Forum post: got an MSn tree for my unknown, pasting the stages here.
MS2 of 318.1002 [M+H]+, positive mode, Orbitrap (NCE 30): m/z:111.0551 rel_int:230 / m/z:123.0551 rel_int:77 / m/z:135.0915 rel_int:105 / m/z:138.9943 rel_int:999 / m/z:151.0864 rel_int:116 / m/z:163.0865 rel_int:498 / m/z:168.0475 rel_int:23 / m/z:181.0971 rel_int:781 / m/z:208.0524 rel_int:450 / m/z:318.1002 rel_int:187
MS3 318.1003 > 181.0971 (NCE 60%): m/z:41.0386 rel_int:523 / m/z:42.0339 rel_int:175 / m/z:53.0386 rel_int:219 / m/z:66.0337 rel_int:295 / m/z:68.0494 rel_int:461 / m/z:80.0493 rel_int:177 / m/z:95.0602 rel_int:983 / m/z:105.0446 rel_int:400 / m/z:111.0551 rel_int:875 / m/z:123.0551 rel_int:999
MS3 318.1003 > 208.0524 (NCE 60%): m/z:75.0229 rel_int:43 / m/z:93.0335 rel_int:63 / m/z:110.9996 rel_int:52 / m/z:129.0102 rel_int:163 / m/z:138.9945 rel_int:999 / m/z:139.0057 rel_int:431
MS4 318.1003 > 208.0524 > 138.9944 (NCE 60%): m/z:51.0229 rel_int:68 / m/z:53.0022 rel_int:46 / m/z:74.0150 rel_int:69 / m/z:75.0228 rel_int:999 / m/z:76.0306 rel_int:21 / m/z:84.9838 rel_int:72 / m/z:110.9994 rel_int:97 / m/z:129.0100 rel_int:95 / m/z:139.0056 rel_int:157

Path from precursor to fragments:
C16H17ClN3O2+ -(C5H6N2O)-> C11H11ClNO+ -(C4H7N)-> C7H4ClO+
FORMULA	C16H16ClN3O2
SMILES	Cc1ccc(=O)n(CC2CN(C(=O)c3ccccc3Cl)C2)n1
